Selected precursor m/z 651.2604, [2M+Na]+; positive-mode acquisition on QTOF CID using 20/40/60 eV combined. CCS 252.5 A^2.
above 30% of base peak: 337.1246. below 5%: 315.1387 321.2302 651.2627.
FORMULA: C14H17F3N4O
